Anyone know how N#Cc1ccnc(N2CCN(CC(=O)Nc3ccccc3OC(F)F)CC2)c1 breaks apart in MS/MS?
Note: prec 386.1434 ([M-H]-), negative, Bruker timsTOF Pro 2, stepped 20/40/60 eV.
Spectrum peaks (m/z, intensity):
+++, over 30% | 386.144, 336.148, 118.030, 108.046
++, 5 to 30% | 227.094, 200.083, 107.038
+, up to 5% | 90.035
CCS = 195.0
